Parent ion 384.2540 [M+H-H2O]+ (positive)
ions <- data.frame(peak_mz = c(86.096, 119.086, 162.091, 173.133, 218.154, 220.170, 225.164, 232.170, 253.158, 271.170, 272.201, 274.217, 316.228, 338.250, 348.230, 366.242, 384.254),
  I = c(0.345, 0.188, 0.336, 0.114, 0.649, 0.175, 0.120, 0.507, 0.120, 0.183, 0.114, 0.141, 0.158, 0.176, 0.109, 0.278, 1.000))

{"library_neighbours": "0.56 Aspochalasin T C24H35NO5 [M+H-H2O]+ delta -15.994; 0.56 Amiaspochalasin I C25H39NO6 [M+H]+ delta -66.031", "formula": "C24H35NO4", "precursor_ion": "C24H34NO3+", "fragments": "366.242 C24H32NO2+, 271.170 C18H23O2+, 86.096 C5H12N+", "smiles": "CC1=CC2C=C(C)C(C)C3C(CC(C)C)NC(=O)C23OC(=O)C=CCC(O)CC1", "instrument": "Orbitrap ID-X", "collision_energy": "NCE 30"}
